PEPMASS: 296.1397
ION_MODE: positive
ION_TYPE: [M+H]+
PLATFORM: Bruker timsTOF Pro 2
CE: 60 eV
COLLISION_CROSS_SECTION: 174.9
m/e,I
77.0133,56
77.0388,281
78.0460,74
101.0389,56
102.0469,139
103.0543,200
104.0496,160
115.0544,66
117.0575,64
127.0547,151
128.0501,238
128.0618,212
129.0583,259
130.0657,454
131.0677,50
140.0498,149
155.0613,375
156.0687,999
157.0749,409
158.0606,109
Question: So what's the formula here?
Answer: C17H17N3O2
Question: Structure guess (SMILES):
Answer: O=C(c1cnnc(-c2ccccc2)c1)N1CC(O)C2(CC2)C1
